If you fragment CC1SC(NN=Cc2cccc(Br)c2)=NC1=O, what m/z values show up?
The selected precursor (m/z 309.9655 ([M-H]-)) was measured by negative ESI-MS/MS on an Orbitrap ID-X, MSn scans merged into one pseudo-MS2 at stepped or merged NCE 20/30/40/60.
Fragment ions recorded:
strong (>30%): 111.0246 221.9656 [C8H5BrN3-] 309.9632 [C11H9BrN3OS-]
medium (5-30%): 41.0030 [C2HO-] 78.9186 [Br-] 91.0186
